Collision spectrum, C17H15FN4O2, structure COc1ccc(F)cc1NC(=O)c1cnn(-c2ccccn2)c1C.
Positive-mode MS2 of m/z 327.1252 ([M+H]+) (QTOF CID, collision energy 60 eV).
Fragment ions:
78.034:100 97.033:4 105.045:5 117.046:2 117.058:5 119.061:4 130.066:2 131.062:15 145.041:28 153.023:5 158.072:5 186.067:33
Collision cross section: 180.2
